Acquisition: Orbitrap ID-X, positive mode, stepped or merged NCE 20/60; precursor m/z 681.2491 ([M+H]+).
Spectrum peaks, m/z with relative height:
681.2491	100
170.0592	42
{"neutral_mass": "680.2424", "precursor_ion": "C44H33N4O4+", "formula": "C44H32N4O4", "name": "Temoporfin", "smiles": "c12ccc([nH]1)c(-c1cccc(O)c1)c1nc(c(-c3cccc(O)c3)c3ccc([nH]3)c(-c3cccc(O)c3)c3nc(c2-c2cccc(O)c2)C=C3)CC1"}
